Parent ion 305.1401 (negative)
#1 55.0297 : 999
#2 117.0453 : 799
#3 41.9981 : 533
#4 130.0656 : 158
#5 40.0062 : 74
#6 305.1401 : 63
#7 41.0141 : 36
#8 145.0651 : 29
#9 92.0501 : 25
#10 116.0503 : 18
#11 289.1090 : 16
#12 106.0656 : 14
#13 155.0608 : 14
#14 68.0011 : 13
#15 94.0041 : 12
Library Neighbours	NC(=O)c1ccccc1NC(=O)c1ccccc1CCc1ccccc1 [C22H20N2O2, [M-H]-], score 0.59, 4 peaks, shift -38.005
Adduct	[M-H]-
Candidate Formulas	C10H22N6O3S (-0.1 ppm), C18H26S2 (-0.7 ppm), C18H18N4O (-2.2 ppm), C11H15FN10 (+2.8 ppm), C10H20ClFN8 (-3.2 ppm); 14 CHNOPSFCl formulas within 5 ppm
Formula	C18H18N4O
Fragments	41.9981 CNO-
Groups	aniline nitrogen, benzene ring
Smiles	Cc1ccc(Cc2n[nH]c(N(C)c3ccccc3)nc2=O)cc1
Instrument	Orbitrap ID-X
Collision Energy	NCE 60
